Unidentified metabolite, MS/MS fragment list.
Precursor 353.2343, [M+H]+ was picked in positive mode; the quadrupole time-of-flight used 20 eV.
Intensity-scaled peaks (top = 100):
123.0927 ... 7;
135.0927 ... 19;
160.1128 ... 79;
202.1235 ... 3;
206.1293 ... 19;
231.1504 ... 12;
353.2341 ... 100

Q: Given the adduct [M+H]+, what is the neutral mass? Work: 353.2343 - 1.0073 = 352.2270 Da.
formula_candidates=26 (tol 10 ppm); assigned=C21H28N4O; error=+2.0 ppm; rdbe=10
Fragment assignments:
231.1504 C14H19N2O+, loss of C7H10N2
206.1293 C11H16N3O+, loss of C10H13N
160.1128 C11H14N+, loss of C10H15N3O
135.0927 C8H11N2+, loss of C13H18N2O
123.0927 C7H11N2+, loss of C14H18N2O
Parts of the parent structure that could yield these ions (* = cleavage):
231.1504 *CNC(=O)CCN1c2ccccc2CCC1C
206.1293 *CCC(=O)NCc1cccnc1N(C)C
160.1128 *CN1c2ccccc2CCC1C
135.0927 *Cc1cccnc1N(C)C
Taken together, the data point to N-{[2-(dimethylamino)pyridin-3-yl]methyl}-3-(2-methyl-1,2,3,4-tetrahydroquinolin-1-yl)propanamide (C21H28N4O; CC1CCc2ccccc2N1CCC(=O)NCc1cccnc1N(C)C).
